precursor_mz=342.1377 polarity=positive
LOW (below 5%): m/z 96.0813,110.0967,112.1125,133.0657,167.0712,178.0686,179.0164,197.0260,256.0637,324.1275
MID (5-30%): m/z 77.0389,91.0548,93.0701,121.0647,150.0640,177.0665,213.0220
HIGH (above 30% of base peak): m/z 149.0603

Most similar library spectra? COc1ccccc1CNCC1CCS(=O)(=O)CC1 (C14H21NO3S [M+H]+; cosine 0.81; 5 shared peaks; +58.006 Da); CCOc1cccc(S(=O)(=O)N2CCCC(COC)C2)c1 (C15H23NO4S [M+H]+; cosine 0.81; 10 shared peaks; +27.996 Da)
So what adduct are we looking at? [M+H]+
Candidate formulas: C16H23NO5S (+2.1 ppm), C14H25F2NO2S2 (+2.8 ppm), C12H14F3N9 (-5.9 ppm), C15H26Cl2FNO2 (-6.0 ppm), C13H27NO5S2 (-7.7 ppm); 53 CHNOPSFCl formulas within 10 ppm
Formula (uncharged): C16H23NO5S
Calculated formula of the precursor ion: C16H24NO5S+
Peak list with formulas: 213.0220 C9H9O4S+, 149.0603 C9H9O2+, 121.0647 C8H9O+, 93.0701 C7H9+, 77.0389 C6H5+
Please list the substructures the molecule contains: carboxylic acid, alcohol, sulfonamide, benzene ring, piperidine
Propose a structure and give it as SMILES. Cc1cc(S(=O)(=O)N2CCCC(C(C)O)C2)cc(C(=O)O)c1C
Instrument: Bruker timsTOF Pro 2
CE: 40 eV
Collision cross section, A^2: 176.4
